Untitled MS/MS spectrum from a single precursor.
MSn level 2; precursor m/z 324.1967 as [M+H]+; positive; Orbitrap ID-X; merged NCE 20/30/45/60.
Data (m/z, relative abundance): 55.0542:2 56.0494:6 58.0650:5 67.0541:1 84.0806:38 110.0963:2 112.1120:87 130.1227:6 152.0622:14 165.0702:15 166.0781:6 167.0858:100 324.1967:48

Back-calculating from [M+H]+, 324.1967 - 1.0073 yields a neutral mass of 323.1894 Da.
5 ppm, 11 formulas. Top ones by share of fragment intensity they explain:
C18H26FNO3 -0.8 ppm, 52%
C12H27FN5O2P +2.4 ppm, 93%
C21H25NO2 +2.8 ppm, 100%
C11H23F2N7O2 +4.0 ppm, 93%
C15H27F2NO4 -4.3 ppm, 52%
Fragment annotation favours C21H25NO2, with a +2.8 ppm error and RDBE of 10.
So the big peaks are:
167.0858 C13H11+, loss of C8H15NO2
165.0702 C13H9+, loss of C8H17NO2
112.1120 C7H14N+, loss of C14H12O2
84.0806 C5H10N+, loss of C16H16O2; tetrahydropyridinium (piperidine type)
56.0494 C3H6N+, loss of C18H20O2
Matched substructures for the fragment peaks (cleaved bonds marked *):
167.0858 *C(c1ccccc1)c1ccccc1
165.0702 *C(c1ccccc1)c1ccccc1
112.1120 *C1CCCN(CC)C1
Name: piperidolate; Formula: C21H25NO2; SMILES: c1cccc(C(C(=O)OC2CCCN(CC)C2)c2ccccc2)c1
What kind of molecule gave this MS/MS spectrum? Diphenylmethanes
